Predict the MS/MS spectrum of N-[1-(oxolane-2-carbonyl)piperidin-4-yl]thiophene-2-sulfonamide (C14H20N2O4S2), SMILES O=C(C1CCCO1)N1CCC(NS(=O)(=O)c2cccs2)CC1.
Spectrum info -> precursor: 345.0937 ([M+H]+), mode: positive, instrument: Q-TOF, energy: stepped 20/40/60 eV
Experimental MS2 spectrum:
ms2 <- data.frame(mz = c(345.0940, 317.0990, 249.0524, 247.0577, 182.1184, 146.9572, 128.0705, 84.0811, 71.0492),
  intensity = c(100, 6, 3, 26, 17, 4, 3, 31, 41),
  ion = c("C14H21N2O4S2+", "C13H21N2O3S2+", NA, "C9H15N2O2S2+", "C10H16NO2+", "C4H3O2S2+", "C6H10NO2+", "C5H10N+", "C4H7O+"))
